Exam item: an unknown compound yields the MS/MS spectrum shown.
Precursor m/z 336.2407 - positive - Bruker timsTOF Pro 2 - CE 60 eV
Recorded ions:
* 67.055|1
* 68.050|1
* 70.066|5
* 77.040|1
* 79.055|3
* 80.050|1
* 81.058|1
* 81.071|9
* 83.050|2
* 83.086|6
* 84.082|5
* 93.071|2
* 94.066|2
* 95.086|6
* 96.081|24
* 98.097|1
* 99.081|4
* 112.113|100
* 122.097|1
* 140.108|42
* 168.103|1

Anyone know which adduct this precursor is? [M+H]+. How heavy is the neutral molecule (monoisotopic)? 335.2321. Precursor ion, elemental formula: C17H30N5O2+. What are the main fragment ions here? 140.108 C8H14NO+; 112.113 C7H14N+; 96.081 C6H10N+. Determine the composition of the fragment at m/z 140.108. C8H14NO+. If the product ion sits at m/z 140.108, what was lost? C9H16N4O. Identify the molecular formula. C17H29N5O2. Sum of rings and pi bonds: 6. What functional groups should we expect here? amide, lactam, tertiary amine, pyrazole. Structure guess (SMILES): CN(C)C(CNC(=O)CN1CCCCCCC1=O)c1cnn(C)c1.
